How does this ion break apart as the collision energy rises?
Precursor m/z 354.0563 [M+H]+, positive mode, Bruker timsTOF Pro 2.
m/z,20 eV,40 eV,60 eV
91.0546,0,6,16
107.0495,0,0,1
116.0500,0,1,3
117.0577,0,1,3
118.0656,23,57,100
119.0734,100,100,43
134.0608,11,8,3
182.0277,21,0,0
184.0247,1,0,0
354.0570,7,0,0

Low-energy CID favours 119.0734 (C8H9N+), whereas high-energy CID favours 118.0656 (C8H8N+).
1. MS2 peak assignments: 182.0277 C8H8NO2S+; 119.0734 C8H9N+; 118.0656 C8H8N+; 91.0546 C7H7+
2. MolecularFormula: C16H16ClNO4S
3. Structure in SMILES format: COc1cc(S(=O)(=O)N2CCc3ccccc32)c(OC)cc1Cl
4. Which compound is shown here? 1-(4-chloro-2,5-dimethoxybenzenesulfonyl)-2,3-dihydro-1H-indole
